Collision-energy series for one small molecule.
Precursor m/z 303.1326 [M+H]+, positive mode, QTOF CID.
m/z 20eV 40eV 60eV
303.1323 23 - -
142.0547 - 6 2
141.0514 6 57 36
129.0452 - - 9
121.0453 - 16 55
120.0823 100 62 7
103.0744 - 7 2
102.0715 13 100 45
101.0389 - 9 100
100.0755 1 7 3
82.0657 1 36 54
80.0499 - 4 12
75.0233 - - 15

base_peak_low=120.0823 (C5H11FNO+); base_peak_high=101.0389 (C8H5+)
{"fragments": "141.0514 C8H7F2+; 121.0453 C8H6F+; 120.0823 C5H11FNO+; 102.0715 C5H9FN+; 101.0389 C8H5+; 82.0657 C5H8N+; 80.0499 C5H6N+; 75.0233 C6H3+", "formula": "C14H17F3N2O2", "smiles": "CC(NC(=O)N1CC(F)CC1CO)c1ccc(F)cc1F"}
